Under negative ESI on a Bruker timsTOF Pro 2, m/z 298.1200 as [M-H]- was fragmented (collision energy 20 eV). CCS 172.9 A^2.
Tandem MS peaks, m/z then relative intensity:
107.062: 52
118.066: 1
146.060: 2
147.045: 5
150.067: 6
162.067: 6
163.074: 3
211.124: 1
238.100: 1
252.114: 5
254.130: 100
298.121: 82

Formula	C16H17N3O3
Name	(2R)-2-[(2,4-dimethylpyrimidin-5-yl)formamido]-3-phenylpropanoic acid
Smiles	Cc1ncc(C(=O)NC(Cc2ccccc2)C(=O)O)c(C)n1
